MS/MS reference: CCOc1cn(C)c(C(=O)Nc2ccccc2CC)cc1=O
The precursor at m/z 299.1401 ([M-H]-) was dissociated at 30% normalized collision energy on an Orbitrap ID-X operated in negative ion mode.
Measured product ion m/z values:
Strong: m/z 152.0719
Medium: m/z 124.0405,122.0249,106.0299,299.1418,123.0327,96.0455
Weak: m/z 270.1018,78.0349
